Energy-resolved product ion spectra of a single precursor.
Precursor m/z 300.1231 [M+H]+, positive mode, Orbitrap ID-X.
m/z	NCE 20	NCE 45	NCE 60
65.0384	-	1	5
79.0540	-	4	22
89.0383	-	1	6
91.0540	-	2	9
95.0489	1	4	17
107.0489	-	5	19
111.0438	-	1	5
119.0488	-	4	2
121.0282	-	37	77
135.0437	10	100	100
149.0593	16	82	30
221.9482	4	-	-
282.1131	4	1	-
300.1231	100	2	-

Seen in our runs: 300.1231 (C17H18NO4+) tops the low-energy scan, 135.0437 (C8H7O2+) tops the high-energy scan.
Annotated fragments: 149.0593 C9H9O2+, 135.0437 C8H7O2+, 121.0282 C7H5O2+, 107.0489 C7H7O+, 95.0489 C6H7O+, 79.0540 C6H7+. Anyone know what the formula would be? C17H17NO4. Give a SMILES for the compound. CCOc1ccc(C(=O)NCc2cccc(C(=O)O)c2)cc1.
